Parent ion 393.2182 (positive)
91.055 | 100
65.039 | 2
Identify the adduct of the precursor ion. [M+H]+
So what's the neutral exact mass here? 392.2100
Formula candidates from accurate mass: C24H28N2O3 (+2.4 ppm), C11H31Cl2FN10 (+3.8 ppm), C22H25FN6 (-4.0 ppm), C18H33FN2O4S (-9.1 ppm); 63 CHNOPSFCl formulas within 10 ppm
Which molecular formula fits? C24H28N2O3
Peak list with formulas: 91.055 C7H7+
RDBE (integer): 12
Elucidated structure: CCC(CC)(CO)CNC(=O)c1cn(Cc2ccccc2)c2ccccc2c1=O
Instrument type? Bruker timsTOF Pro 2
Which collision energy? 60 eV
CCS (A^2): 195.4
